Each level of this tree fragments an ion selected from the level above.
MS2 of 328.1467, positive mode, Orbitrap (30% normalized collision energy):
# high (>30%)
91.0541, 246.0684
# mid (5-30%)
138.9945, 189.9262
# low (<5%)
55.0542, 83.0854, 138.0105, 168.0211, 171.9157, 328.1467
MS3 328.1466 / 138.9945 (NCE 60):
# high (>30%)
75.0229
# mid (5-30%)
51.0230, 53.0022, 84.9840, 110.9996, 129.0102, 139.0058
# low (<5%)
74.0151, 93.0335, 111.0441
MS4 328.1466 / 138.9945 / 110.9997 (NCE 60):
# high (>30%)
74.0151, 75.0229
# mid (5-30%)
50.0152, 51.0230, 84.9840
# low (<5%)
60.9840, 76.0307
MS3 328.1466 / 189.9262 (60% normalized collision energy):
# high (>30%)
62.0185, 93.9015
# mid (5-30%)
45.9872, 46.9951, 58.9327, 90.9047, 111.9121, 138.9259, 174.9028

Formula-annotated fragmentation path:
C20H23ClNO+, minus C13H19N gives C7H4ClO+, minus CO gives C6H4Cl+
adduct	[M+H]+
formula	C20H22ClNO
smiles	O=C(c1ccc(Cl)cc1)N(Cc1ccccc1)C1CCCCC1
name	FPS-ZM1
